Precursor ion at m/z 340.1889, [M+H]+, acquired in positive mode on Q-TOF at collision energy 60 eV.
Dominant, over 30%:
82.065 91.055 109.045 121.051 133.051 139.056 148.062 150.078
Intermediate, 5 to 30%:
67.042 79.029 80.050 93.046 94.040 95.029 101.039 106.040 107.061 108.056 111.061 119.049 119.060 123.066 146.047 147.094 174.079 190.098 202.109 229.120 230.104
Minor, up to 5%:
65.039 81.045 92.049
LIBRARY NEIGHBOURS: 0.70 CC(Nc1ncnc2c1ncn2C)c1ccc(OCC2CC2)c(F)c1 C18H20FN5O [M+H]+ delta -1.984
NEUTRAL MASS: 339.1808
FORMULA: C17H21N7O
FRAGMENTS: 150.078 C6H8N5+, 148.062 C6H6N5+, 121.051 C5H5N4+
GROUPS: piperidine
SMILES: c1cc2nncn2nc1N1CCC(c2nc(C3CCCC3)no2)CC1
NAME: 4-(3-cyclopentyl-1,2,4-oxadiazol-5-yl)-1-{[1,2,4]triazolo[4,3-b]pyridazin-6-yl}piperidine
